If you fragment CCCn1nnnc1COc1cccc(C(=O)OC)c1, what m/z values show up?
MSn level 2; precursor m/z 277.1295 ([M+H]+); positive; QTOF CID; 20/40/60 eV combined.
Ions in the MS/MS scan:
high, > 30 %: m/z 245.1039 [C12H13N4O2+]
mid, 5–30 %: m/z 160.0399; 77.0390 [C6H5+]; 132.0447; 92.0262 [C4H2N3+]; 105.0341 [C7H5O+]; 121.0286 [C7H5O2+]; 91.0547 [C7H7+]; 93.0336 [C6H5O+]; 85.0510 [C2H5N4+]; 120.0207; 165.0546 [C9H9O3+]
low, ≤ 5 %: m/z 135.0444 [C8H7O2+]; 137.0606 [C8H9O2+]; 203.0564 [C9H7N4O2+]; 75.0235 [C6H3+]; 119.0130 [C7H3O2+]; 133.0289 [C8H5O2+]; 263.1140 [C12H15N4O3+]; 104.0498
Collision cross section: 164.8
